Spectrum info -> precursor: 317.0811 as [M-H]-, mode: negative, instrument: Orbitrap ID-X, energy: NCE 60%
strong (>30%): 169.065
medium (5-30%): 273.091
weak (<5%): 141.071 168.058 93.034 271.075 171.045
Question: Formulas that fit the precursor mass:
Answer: C21H15FS (+1.7 ppm), C8H15ClN10S (-2.1 ppm), C20H14O4 (-2.6 ppm); 37 CHNOPSFCl formulas within 5 ppm
Question: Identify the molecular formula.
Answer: C20H14O4
Question: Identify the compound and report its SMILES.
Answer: O=C(O)c1ccccc1C(=O)c1ccc(O)c(-c2ccccc2)c1
Question: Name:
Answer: Fendizoic acid
